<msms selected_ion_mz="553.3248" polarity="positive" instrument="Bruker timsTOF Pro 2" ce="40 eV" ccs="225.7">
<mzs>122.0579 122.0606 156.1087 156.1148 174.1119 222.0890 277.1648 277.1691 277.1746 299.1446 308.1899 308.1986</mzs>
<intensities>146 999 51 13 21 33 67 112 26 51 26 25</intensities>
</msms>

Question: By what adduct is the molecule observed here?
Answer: [2M+H]+
Question: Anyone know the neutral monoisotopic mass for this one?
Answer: 276.1586
Question: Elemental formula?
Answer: C14H20N4O2
Question: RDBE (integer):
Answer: 7
Question: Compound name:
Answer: (3aR,7aS)-5-(3,5-dimethyl-1H-pyrrole-2-carbonyl)-1-methyl-octahydro-1H-imidazo[4,5-c]pyridin-2-one
Question: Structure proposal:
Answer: Cc1cc(C)c(C(=O)N2CCC3C(C2)NC(=O)N3C)[nH]1
